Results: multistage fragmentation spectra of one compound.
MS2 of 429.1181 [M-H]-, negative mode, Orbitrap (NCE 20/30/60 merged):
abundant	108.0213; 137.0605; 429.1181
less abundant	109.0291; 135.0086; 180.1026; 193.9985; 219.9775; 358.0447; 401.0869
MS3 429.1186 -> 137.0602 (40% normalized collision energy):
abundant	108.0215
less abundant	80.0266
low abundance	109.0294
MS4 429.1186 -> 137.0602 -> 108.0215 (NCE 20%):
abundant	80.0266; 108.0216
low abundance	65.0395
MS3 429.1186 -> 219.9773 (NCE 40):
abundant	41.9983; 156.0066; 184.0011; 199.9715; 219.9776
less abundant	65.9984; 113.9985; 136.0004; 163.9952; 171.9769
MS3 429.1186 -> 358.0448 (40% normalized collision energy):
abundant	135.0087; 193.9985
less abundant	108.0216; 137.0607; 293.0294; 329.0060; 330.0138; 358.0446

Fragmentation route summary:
C20H21ClF3N2O3- -(C12H12ClF3N2O)-> C8H9O2- -(C2H5)-> C6H4O2-
C20H21ClF3N2O3- -(C12H19NO2)-> C8H2ClF3NO-
Question: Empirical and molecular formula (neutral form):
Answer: C20H22ClF3N2O3
Question: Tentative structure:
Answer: CCOc1cccc(OCCN(C)C)c1C(=O)Nc1ccc(Cl)c(C(F)(F)F)c1
